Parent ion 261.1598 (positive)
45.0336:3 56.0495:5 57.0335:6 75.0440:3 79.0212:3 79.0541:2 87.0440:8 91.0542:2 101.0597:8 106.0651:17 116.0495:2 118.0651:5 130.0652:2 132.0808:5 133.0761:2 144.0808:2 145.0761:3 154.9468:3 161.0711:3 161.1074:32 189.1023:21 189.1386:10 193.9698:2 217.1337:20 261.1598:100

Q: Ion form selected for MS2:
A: [M+H-H2O]+
Q: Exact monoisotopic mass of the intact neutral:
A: 278.1630
Q: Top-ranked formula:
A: C15H22N2O3
Q: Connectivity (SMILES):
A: CCNCc1ccccc1NC(=O)C1OCCOC1C
Q: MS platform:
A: Orbitrap ID-X, MSn scans merged into one pseudo-MS2
Q: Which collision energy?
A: merged NCE 20/40/45/60
